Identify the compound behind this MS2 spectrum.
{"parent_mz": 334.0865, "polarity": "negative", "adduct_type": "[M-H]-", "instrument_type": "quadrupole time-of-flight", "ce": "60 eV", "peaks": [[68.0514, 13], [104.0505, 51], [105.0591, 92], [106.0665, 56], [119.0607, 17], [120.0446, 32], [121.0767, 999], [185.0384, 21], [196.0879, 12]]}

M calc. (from [M-H]-): 334.0865 + 1.0073 = 335.0938 Da
Elemental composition C15H17N3O4S (-0.6 ppm, RDBE 9), picked from 76 formulas within 10 ppm.
Proposed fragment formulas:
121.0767 C7H9N2-, loss of C8H7NO4S
120.0446 C7H6NO-, loss of C8H10N2O3S
106.0665 C7H8N-, loss of C8H8N2O4S
105.0591 C7H7N-, loss of C8H9N2O4S
104.0505 C7H6N-, loss of C8H10N2O4S
The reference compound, CN(c1ccc(C(=O)O)cc1)S(=O)(=O)c1cnc2n1CCCC2, has the formula C15H17N3O4S.
